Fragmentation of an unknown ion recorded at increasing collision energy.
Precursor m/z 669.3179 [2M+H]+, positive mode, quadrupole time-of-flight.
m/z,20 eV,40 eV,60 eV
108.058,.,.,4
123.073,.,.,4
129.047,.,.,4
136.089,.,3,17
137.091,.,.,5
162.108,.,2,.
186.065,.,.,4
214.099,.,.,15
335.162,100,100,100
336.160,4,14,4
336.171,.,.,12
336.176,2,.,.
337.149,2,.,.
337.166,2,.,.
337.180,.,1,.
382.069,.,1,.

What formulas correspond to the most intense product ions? 335.162 C18H19N6O+, 214.099 C12H12N3O+, 136.089 C7H10N3+
Neutral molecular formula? C18H18N6O
Which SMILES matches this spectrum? c1(N2CCCN(C(=O)c3cnc4ccccc4n3)CC2)cccnn1
